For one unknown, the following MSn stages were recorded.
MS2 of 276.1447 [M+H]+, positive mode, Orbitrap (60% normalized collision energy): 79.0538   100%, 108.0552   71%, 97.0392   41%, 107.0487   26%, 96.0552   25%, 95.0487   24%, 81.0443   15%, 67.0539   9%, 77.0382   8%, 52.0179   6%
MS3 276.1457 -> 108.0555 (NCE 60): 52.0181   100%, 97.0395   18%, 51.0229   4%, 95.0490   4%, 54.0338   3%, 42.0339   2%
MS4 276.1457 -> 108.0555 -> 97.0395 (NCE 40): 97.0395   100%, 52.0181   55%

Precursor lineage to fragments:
C13H18N5O2+ -(C8H12N2O2)-> C5H6N3+
FORMULA: C13H17N5O2
SMILES: Cc1noc(C2CC(O)C(CNc3cnccn3)C2)n1
